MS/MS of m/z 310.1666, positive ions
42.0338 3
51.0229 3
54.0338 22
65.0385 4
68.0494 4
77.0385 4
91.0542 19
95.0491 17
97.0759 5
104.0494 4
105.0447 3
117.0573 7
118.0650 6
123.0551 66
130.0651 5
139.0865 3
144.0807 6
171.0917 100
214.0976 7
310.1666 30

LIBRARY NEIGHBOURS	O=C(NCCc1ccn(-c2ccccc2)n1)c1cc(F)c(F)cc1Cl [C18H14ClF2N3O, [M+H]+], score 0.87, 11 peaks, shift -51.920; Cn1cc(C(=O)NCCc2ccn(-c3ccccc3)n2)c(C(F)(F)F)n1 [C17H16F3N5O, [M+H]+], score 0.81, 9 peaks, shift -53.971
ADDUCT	[M+H]+
FORMULA	C17H19N5O
GROUPS	amide; benzene ring; pyrazole
SMILES	Cc1cc(C(=O)NCCc2ccn(-c3ccccc3)n2)n(C)n1
INSTRUMENT	Orbitrap ID-X, MSn scans merged into one pseudo-MS2
COLLISION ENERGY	NCE 20/30/40/60 merged
